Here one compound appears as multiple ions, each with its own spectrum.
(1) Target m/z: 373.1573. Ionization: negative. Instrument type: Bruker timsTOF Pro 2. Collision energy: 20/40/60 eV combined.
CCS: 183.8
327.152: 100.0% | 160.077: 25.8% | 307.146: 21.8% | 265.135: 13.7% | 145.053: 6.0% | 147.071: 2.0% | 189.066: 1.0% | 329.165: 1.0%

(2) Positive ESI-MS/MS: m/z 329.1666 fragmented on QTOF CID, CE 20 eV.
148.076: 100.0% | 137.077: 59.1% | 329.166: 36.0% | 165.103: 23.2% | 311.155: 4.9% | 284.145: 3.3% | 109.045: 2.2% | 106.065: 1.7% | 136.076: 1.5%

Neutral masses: 328.1591 from 373.1573 as [M+HCOO]-, 328.1593 from 329.1666 as [M+H]+.
formula: C19H21FN2O2
fragments: from the [M+HCOO]- precursor, 327.152 C19H20FN2O2-, 265.135 C17H17N2O-, 160.077 C10H10NO-, 145.053 C9H7NO-
smiles: CC(=O)Nc1cccc(CNC(=O)C(C)(C)c2ccccc2F)c1
